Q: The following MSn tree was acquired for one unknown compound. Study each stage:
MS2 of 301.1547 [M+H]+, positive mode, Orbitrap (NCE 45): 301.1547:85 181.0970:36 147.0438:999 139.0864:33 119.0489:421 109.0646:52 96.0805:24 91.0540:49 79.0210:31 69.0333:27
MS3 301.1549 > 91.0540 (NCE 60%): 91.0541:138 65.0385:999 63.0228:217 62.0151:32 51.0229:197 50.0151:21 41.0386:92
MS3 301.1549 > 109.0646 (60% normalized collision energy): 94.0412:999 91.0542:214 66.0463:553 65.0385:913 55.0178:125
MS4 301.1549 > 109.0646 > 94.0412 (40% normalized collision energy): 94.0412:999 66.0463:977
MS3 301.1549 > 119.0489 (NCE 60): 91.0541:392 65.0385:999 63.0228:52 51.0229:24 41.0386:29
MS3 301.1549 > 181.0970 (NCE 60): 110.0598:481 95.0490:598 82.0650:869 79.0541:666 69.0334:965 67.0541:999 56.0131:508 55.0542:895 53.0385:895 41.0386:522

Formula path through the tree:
C17H21N2O3+ -(C10H14N2O3)-> C7H7+
C17H21N2O3+ -(C10H12N2O2)-> C7H9O+ -(CH3)-> C6H6O+
C17H21N2O3+ -(C9H14N2O2)-> C8H7O+
C17H21N2O3+ -(C8H8O)-> C9H13N2O2+
FORMULA	C17H20N2O3
SMILES	O=C1CC2(CCN(C(=O)c3ccc4c(c3)COC4)CC2)CN1
